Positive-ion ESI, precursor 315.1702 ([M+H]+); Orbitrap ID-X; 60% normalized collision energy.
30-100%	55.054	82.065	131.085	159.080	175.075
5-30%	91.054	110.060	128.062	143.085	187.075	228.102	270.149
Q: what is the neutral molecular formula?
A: C18H22N2O3
Q: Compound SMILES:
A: c1cc(C)c(C)c2oc(=O)cc(CN3CCC(C(N)=O)CC3)c12
